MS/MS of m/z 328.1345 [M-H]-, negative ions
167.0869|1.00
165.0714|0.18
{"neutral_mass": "329.1416", "formula": "C22H19NO2", "precursor_ion": "C22H18NO2-", "smiles": "O=C(NC1COc2ccccc21)C(c1ccccc1)c1ccccc1", "instrument": "Bruker timsTOF Pro 2", "collision_energy": "stepped 20/40/60 eV", "ccs": "184.1"}
